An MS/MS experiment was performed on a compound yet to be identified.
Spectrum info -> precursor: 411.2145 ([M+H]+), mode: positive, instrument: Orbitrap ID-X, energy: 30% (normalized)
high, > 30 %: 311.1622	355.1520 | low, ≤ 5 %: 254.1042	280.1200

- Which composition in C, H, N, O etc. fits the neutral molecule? C21H26N6O3
- Which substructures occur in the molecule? amide; carbamate; benzene ring; imidazole
- Proposed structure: CN(CCNc1ccc2ncc(-c3ccc(C(N)=O)cc3)n2n1)C(=O)OC(C)(C)C
